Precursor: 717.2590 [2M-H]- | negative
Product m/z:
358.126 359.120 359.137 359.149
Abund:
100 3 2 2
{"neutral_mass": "359.1333", "formula": "C20H19F2NO3", "fragments": "358.126 C20H18F2NO3-", "instrument": "Bruker timsTOF Pro 2", "collision_energy": "20 eV", "ccs": "251.6"}
